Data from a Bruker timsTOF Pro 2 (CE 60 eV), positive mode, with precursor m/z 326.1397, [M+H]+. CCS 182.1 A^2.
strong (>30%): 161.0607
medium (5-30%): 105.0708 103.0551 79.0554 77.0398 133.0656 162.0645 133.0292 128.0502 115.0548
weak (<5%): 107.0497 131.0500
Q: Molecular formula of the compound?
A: C19H19NO4
Q: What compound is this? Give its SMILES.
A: C1c2cc(C(=O)Nc3cccc(C(C)C(=O)O)c3)ccc2OC1C
